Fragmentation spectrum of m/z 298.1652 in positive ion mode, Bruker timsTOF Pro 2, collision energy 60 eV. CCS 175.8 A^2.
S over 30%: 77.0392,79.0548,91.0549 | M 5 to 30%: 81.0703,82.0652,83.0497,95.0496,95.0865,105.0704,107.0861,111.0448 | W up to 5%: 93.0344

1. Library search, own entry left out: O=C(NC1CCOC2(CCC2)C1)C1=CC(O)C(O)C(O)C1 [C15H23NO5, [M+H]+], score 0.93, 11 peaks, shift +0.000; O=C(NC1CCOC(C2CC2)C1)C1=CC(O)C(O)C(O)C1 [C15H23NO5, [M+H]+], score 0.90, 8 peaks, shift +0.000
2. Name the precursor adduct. [M+H]+
3. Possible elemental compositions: C15H23NO5 (+1.0 ppm), C16H27NS2 (-1.9 ppm), C16H24FNOS (+5.6 ppm), C13H22F3NO3 (+9.2 ppm), C19H23NS (+9.4 ppm); 18 CHNOPSFCl formulas within 10 ppm
4. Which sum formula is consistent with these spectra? C15H23NO5
5. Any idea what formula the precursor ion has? C15H24NO5+
6. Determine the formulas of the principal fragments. 91.0549 C7H7+; 83.0497 C5H7O+; 81.0703 C6H9+; 79.0548 C6H7+; 77.0392 C6H5+
7. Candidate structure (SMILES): O=C(NC1CCCC2OCCC12)C1=CC(O)C(O)C(O)C1
